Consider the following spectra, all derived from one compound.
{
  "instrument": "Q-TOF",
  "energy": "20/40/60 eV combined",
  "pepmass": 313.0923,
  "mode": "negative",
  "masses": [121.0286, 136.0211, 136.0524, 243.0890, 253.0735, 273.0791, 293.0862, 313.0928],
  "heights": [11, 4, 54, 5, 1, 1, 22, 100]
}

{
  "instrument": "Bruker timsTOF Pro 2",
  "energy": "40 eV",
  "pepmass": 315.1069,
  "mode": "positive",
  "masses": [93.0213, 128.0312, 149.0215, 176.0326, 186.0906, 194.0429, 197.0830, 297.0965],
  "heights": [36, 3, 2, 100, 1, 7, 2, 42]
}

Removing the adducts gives 314.0996 from 313.0923 as [M-H]-, 314.0996 from 315.1069 as [M+H]+.
Formula:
C13H13F3N4O2
Major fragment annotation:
from the [M+H]+ precursor, 297.0965 C13H12F3N4O+, 176.0326 C7H5F3NO+
Translate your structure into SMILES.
c1ccc(OCC(F)(F)F)nc1C(=O)Nc1cc(CC)n[nH]1
